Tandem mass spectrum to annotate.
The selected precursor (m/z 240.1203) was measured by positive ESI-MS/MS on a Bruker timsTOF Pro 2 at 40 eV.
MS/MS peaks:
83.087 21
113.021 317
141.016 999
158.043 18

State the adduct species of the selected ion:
[M+H-H2O]+
Suggest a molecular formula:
C13H17F2NO2
Structural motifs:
amide; alcohol; benzene ring; aryl fluoride
Translate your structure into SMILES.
c1(C(=O)NCC(C)(O)C(C)C)ccc(F)c(F)c1
Best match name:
3,4-difluoro-N-(2-hydroxy-2,3-dimethylbutyl)benzamide
